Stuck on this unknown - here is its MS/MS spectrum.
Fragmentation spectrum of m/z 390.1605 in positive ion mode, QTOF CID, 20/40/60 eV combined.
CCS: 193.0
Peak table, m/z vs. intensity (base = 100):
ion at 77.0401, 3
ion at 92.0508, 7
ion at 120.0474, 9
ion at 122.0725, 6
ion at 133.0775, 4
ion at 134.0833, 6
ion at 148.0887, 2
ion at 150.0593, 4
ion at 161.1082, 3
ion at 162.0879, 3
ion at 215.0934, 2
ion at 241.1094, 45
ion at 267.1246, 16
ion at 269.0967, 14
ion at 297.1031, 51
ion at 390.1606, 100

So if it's [M+H]+, the molecule itself is 390.1605 - 1.0073 = 389.1532 Da.
Accurate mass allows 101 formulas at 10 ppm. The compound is C18H23N5O3S (+2.7 ppm, 10 rings plus double bonds).
Taking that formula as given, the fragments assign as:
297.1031 C12H17N4O3S+, loss of C6H7N
267.1246 C15H15N4O+, loss of C3H9NO2S
241.1094 C13H13N4O+, loss of C5H11NO2S
150.0593 C5H12NO2S+, loss of C13H12N4O
133.0775 C8H9N2+, loss of C10H15N3O3S
122.0725 C6H8N3+, loss of C12H16N2O3S
120.0474 C4H10NOS+, loss of C14H14N4O2
92.0508 C6H6N+, loss of C12H18N4O3S
Annotation: CS(=O)(=O)CCN1CCN(c2ccc(C(=O)Nc3ccccc3)nn2)CC1, C18H23N5O3S
